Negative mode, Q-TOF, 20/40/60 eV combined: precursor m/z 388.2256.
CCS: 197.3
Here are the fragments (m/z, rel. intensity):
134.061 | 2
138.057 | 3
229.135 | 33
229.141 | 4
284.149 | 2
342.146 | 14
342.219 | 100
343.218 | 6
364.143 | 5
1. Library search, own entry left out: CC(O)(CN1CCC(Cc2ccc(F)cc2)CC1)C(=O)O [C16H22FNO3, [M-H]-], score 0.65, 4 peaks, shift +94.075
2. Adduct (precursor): [M+HCOO]-
3. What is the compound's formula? C20H29N3O2
4. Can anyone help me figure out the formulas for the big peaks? 342.219 C20H28N3O2-; 229.135 C14H17N2O-
5. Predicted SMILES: CC(C)(C)CNC(=O)c1ccc(C(=O)N2CCCC3CNCC32)cc1
6. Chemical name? 4-[(4aS,7aS)-octahydro-1H-pyrrolo[3,4-b]pyridine-1-carbonyl]-N-(2,2-dimethylpropyl)benzamide
